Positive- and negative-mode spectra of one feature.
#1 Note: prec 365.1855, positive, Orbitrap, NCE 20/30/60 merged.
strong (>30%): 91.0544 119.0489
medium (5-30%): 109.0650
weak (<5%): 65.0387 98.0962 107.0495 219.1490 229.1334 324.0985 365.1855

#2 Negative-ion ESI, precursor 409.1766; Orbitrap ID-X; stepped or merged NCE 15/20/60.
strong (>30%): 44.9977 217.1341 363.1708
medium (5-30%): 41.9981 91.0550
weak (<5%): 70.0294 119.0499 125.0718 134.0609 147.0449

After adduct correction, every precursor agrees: 364.1782 from 365.1855 as [M+H]+, 364.1784 from 409.1766 as [M+HCOO]-.
Formula: C22H24N2O3
Fragments: from the [M+HCOO]- precursor, 363.1708 C22H23N2O3-; 217.1341 C13H17N2O-; 91.0550 C7H7-; 70.0294 C3H4NO-; 41.9981 CNO-
Smiles: O1CC(C(=O)N2CCC(NC(=O)c3ccccc3C)CC2)c2ccccc21
